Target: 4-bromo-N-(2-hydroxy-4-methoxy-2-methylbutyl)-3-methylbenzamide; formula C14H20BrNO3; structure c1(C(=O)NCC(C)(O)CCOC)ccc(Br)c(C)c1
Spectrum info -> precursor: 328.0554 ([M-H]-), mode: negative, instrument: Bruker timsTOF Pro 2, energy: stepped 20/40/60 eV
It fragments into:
high: [78.919 [Br-], 267.998 [C11H11BrNO2-], 296.029 [C13H15BrNO2-], 328.056 [C14H19BrNO3-]]
mid: [146.061 [C9H8NO-], 211.972 [C8H7BrNO-], 225.988 [C9H9BrNO-], 279.998 [C12H11BrNO2-]]
low: [163.044, 164.047, 165.040, 168.966 [C7H6Br-], 278.018 [C13H13BrNO-]]
Collision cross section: 172.4
